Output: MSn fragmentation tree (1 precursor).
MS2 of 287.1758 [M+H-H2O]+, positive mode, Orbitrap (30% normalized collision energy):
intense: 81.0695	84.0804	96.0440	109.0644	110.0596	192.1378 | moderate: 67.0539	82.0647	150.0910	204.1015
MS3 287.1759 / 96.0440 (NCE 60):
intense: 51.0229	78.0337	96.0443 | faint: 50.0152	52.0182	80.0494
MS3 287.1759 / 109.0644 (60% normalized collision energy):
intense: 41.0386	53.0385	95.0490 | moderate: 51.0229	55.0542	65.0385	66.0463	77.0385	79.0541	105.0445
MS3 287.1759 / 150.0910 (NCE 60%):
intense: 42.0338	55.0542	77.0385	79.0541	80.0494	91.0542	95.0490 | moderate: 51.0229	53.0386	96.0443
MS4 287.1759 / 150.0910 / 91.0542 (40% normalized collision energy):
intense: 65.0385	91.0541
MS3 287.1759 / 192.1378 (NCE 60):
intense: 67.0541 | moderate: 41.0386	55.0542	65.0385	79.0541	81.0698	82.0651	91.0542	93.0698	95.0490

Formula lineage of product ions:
C17H23N2O2+, minus C12H17NO gives C5H6NO+
C17H23N2O2+, minus C10H14N2O gives C7H9O+
C17H23N2O2+, minus C8H11NO gives C9H12NO+, minus C2H5NO gives C7H7+
C17H23N2O2+, minus C5H5NO gives C12H18NO+
{"formula": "C17H24N2O3", "smiles": "CC(O)(CC(=O)N1CCC(Oc2ccccn2)CC1)C1CC1", "name": "3-cyclopropyl-3-hydroxy-1-[4-(pyridin-2-yloxy)piperidin-1-yl]butan-1-one"}
